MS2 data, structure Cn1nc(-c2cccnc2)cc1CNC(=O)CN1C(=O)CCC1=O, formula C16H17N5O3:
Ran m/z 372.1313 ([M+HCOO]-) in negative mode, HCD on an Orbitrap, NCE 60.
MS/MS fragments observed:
      m/z    I(rel)
-------------------
  41.9981         6
  44.9977        25
  54.0344        19
  84.0085        13
  98.0242       100
 103.0295         4
 112.0399         9
 158.0717        20
